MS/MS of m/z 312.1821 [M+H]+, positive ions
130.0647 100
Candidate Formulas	C9H23ClFN9 (-0.2 ppm), C17H21N5O (+0.7 ppm), C14H22FN5O2 (-3.0 ppm), C12H21F4N5 (+4.9 ppm); 10 CHNOPSFCl formulas within 5 ppm
Formula	C17H21N5O
Smiles	CC(C)C(Cn1ccnn1)NC(=O)Cn1ccc2ccccc21
Instrument	Orbitrap ID-X
Collision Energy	NCE 60%
